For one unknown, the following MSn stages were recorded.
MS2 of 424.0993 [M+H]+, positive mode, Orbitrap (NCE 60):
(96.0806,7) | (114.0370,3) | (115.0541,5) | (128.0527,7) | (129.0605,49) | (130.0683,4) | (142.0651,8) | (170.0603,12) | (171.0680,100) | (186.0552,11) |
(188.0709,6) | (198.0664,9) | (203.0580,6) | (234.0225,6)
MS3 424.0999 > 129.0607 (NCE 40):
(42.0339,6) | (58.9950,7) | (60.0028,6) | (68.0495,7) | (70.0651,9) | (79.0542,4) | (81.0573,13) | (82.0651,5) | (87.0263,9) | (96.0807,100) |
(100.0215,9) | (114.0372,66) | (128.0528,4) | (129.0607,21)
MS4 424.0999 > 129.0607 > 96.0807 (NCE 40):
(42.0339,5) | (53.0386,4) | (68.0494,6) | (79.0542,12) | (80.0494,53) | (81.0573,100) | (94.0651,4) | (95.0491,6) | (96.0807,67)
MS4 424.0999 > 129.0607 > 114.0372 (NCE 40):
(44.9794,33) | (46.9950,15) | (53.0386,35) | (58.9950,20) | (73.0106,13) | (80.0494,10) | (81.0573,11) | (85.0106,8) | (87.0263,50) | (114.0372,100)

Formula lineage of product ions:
C18H22N3O5S2+ -(C12H11N2O5S)-> C6H11NS+ -(HS)-> C6H10N+
C18H22N3O5S2+ -(C12H11N2O5S)-> C6H11NS+ -(CH3)-> C5H8NS+
Assigned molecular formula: C18H21N3O5S2. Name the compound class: Ethers. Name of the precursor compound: Prinomastat. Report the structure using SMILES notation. CC1(C)SCCN(S(=O)(=O)c2ccc(Oc3ccncc3)cc2)C1C(=O)NO.
